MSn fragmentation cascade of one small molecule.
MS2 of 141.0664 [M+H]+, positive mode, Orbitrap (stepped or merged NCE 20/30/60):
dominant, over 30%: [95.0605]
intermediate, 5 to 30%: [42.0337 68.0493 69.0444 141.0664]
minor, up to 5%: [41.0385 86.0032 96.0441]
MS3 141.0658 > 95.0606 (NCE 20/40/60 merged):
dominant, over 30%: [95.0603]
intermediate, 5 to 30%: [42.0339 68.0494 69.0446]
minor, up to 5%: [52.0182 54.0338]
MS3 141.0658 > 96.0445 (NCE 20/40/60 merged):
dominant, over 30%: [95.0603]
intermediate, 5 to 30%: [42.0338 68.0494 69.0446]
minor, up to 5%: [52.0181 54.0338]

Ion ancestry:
C6H9N2O2+ -(CH2O2)-> C5H7N2+
C6H9N2O2+ -(CH3NO)-> C5H6NO+
formula: C6H8N2O2
smiles: CC(C(=O)O)n1cccn1
